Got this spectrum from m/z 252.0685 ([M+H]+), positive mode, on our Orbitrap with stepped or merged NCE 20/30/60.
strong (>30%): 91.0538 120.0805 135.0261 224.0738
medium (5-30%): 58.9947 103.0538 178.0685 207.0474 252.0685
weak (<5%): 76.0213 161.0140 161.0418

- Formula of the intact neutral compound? C12H13NO3S
- SMILES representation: O=C(O)C1CSC(Cc2ccccc2)C(=O)N1
